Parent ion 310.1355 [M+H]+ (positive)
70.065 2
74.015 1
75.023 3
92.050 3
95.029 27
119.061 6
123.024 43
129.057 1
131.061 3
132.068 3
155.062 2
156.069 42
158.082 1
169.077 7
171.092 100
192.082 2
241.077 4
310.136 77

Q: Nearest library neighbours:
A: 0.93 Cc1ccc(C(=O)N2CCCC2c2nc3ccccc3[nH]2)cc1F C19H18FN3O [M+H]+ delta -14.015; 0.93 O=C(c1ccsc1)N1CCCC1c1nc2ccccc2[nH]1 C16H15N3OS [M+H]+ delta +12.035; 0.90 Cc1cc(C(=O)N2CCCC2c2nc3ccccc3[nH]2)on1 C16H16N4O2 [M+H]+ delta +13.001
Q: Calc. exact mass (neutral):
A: 309.1277
Q: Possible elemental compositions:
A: C18H16FN3O (+1.6 ppm), C10H20F5N3S (-5.1 ppm), C21H15N3 (+5.3 ppm), C13H25ClNO3P (+7.0 ppm), C12H21ClFN3O3 (+8.7 ppm); 33 CHNOPSFCl formulas within 10 ppm
Q: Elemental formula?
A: C18H16FN3O
Q: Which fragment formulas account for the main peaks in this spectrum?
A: 132.068 C8H8N2+; 123.024 C7H4FO+; 119.061 C7H7N2+; 95.029 C6H4F+
Q: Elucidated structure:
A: O=C(c1cccc(F)c1)N1CCCC1c1nc2ccccc2[nH]1
Q: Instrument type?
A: Bruker timsTOF Pro 2
Q: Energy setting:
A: 20/40/60 eV combined
Q: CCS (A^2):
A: 173.9
